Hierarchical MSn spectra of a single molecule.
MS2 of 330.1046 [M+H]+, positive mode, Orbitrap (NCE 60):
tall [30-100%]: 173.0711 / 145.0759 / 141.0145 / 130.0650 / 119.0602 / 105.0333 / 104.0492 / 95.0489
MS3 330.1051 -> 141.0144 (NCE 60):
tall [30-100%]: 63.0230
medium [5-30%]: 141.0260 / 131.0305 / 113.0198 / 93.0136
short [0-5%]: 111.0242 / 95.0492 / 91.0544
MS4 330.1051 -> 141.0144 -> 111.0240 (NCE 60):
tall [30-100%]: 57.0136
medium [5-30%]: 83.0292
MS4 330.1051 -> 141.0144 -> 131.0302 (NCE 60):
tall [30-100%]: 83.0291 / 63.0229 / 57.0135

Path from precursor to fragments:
C17H14F2N3O2+ -(C10H11N3O)-> C7H3F2O+
1. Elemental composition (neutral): C17H13F2N3O2
2. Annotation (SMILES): c1cccc(-c2nnc(CCNC(=O)c3ccc(F)c(F)c3)o2)c1
